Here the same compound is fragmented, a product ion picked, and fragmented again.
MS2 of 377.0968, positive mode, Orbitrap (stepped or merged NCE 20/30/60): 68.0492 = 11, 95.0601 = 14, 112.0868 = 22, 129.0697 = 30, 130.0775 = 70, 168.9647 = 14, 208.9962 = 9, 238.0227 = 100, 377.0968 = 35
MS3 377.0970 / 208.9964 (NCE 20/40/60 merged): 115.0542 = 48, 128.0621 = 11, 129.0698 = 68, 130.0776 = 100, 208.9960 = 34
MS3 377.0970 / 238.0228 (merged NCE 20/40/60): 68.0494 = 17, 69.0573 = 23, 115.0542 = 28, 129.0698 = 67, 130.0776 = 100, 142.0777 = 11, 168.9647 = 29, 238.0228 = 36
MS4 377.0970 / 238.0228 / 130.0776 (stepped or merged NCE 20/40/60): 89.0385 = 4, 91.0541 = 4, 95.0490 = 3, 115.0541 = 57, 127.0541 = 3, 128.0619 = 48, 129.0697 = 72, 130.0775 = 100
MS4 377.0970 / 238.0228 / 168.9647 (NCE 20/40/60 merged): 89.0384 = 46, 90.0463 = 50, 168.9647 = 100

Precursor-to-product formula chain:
C17H22BrN4O+, minus C7H12N4O gives C10H10Br+
C17H22BrN4O+, minus C6H9N3O gives C11H13BrN+, minus CH3BrN gives C10H10+
C17H22BrN4O+, minus C6H9N3O gives C11H13BrN+, minus C4H7N gives C7H6Br+
{"adduct": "[M+H]+", "formula": "C17H21BrN4O", "smiles": "Cc1n[nH]c(C)c1NC(=O)CN1CCCC1c1cccc(Br)c1"}
